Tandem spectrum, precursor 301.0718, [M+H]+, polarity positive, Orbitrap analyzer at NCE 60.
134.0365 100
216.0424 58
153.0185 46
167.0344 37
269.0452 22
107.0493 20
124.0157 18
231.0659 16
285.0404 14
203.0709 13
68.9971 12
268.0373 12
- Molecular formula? C16H12O6
- Identify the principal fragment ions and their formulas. 269.0452 C15H9O5+; 153.0185 C7H5O4+; 134.0365 C8H6O2+
- What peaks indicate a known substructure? 153.0185 = flavonoid A-ring RDA ion (1,3A+)
- Classification: Isoflav-2-enes
- Propose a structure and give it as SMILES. COc1cc(O)cc2occ(-c3ccc(O)cc3O)c(=O)c12
- Name: Barpisoflavone A
- Common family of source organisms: Fabaceae
